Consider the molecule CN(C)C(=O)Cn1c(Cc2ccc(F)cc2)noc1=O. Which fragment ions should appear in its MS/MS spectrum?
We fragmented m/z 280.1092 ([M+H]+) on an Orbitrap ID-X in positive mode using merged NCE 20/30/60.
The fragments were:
1) m/z 46.0650, intensità 11 = C2H8N+
2) m/z 58.0649, intensità 5 = C3H8N+
3) m/z 83.0288, intensità 3
4) m/z 97.0445, intensità 3 = C6H6F+
5) m/z 109.0445, intensità 61 = C7H6F+
6) m/z 124.0554, intensità 13
7) m/z 135.0476, intensità 87
8) m/z 136.0555, intensità 18
9) m/z 146.0397, intensità 2
10) m/z 150.0586, intensità 4 = C8H7FN2+
11) m/z 163.0664, intensità 100 = C9H8FN2+
12) m/z 191.0613, intensità 32 = C10H8FN2O+
13) m/z 207.0564, intensità 8 = C10H8FN2O2+
14) m/z 235.0513, intensità 2 = C11H8FN2O3+
15) m/z 236.1192, intensità 4 = C12H15FN3O+
16) m/z 280.1094, intensità 12 = C13H15FN3O3+
